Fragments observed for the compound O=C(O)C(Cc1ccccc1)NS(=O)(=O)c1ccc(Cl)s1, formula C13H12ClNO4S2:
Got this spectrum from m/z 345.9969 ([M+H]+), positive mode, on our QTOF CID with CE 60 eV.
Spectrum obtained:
<mz_values>72.985 79.056 91.055 103.054 104.061 104.957 109.012 115.054 116.955 118.067 120.080 130.971 131.971 149.098</mz_values>
<intensity_values>0.54 0.16 0.22 0.11 0.09 1.00 0.09 0.11 0.18 0.12 0.33 0.08 0.06 0.14</intensity_values>
CCS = 177.1
